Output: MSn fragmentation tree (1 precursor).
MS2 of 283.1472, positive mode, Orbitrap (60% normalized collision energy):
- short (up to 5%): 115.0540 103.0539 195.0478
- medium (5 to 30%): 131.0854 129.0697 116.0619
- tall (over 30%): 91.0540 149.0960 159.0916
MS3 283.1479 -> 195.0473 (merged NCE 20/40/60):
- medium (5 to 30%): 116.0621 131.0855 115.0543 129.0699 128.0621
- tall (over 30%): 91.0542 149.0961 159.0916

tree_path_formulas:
C14H23N2O2S+ -(C4H12N2)-> C10H11O2S+
adduct	[M+H]+
formula	C14H22N2O2S
smiles	CC(N)CCNS(=O)(=O)c1ccc2c(c1)CCCC2
